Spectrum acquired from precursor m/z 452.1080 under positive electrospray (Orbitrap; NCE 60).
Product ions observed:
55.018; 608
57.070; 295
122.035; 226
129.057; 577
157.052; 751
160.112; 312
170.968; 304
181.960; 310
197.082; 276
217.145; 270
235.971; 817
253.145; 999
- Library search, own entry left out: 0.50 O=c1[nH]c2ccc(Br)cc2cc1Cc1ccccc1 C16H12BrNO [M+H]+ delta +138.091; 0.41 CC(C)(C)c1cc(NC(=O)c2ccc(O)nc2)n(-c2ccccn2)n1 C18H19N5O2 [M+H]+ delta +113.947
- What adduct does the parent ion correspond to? [M+H]+
- Which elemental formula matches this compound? C22H22BrN5O
- Ion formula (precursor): C22H23BrN5O+
- Which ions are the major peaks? 253.145 C15H17N4+; 197.082 C11H9N4+; 181.960 C7H5BrN+; 170.968 C6H6BrN+; 57.070 C4H9+
- Substructure-indicative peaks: 57.070 = butyl cation
- Inferred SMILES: CC(C)(C)c1ccc(-c2nc3nc(CNc4ccc(Br)cc4)cc(=O)n3[nH]2)cc1
- What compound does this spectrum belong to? 5-{[(4-BROMOPHENYL)AMINO]METHYL}-2-(4-TERT-BUTYLPHENYL)-4H,7H-[1,2,4]TRIAZOLO[1,5-A]PYRIMIDIN-7-ONE
